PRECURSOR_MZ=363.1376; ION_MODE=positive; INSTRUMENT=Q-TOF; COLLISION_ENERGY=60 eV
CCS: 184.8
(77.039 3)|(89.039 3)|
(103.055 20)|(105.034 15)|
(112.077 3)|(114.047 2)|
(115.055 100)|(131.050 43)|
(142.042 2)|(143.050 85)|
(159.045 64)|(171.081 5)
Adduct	[M+H]+
Candidate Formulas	C18H22N2O4S (+0.8 ppm), C24H17F3 (+5.8 ppm), C10H27ClN6O2S2 (-6.1 ppm); 103 CHNOPSFCl formulas within 10 ppm
Formula	C18H22N2O4S
Precursor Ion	C18H23N2O4S+
Diagnostic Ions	77.039 = phenyl
Rdbe	9
Smiles	C1(NS(=O)(=O)c2ccc(OCC)c3ccccc23)CCN(C)C(=O)C1
